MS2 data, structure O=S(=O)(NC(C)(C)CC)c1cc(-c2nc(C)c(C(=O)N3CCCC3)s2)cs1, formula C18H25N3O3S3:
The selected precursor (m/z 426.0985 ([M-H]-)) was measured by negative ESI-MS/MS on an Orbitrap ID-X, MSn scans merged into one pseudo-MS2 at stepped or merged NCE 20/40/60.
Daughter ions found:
426.0984 213 C18H24N3O3S3-
291.0505 108
277.0473 999 C13H13N2OS2-
251.0317 41 C11H11N2OS2-
140.9712 288
139.9634 150
107.9914 153 C5H2NS-
81.9757 53
79.9573 20 O3S-
57.9756 118
56.9803 360
